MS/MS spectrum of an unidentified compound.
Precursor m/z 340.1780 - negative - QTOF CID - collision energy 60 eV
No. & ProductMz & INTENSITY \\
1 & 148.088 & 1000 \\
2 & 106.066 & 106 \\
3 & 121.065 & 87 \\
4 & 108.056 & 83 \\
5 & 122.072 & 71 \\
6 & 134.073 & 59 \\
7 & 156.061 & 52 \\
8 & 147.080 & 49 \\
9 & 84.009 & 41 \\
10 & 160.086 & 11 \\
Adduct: [M-H]-
Neutral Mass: 341.1852
Precursor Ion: C18H22N5O2-
Fragments: 148.088 C8H10N3-, 134.073 C7H8N3-, 122.072 C6H8N3-, 108.056 C5H6N3-, 106.066 C7H8N-
Formula: C18H23N5O2
Rdbe: 10
Groups: amide, pyridine
Smiles: Cc1ccc(C(=O)NCC2CCC(c3nc(C4CC4)n[nH]3)O2)c(C)n1
